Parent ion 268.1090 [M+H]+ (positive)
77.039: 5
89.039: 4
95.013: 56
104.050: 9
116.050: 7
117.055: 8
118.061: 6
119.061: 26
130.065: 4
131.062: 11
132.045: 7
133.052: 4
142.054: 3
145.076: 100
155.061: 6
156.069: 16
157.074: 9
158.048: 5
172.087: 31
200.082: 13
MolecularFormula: C15H13N3O2. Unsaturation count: 11. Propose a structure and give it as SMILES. Cn1ccnc1-c1cccc(NC(=O)c2ccco2)c1. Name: N-[3-(1-methyl-1H-imidazol-2-yl)phenyl]furan-2-carboxamide. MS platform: Bruker timsTOF Pro 2. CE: 60 eV. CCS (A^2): 164.4.
